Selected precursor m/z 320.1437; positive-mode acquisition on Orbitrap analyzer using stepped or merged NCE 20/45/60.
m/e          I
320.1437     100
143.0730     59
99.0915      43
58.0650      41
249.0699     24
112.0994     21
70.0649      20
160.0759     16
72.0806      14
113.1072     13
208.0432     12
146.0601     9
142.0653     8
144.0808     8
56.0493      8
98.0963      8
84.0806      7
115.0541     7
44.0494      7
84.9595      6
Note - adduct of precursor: [M+H]+. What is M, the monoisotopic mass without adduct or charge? 319.1354. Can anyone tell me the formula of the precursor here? C16H22N3O2S+. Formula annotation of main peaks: 249.0699 C12H13N2O2S+; 143.0730 C10H9N+; 112.0994 C6H12N2+; 99.0915 C5H11N2+; 58.0650 C3H8N+. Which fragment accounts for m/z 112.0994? C6H12N2+. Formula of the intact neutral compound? C16H21N3O2S. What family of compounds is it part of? Isoquinolines and derivatives. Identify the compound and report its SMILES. Cc1cncc2cccc(S(=O)(=O)N3CCCNCC3C)c12.
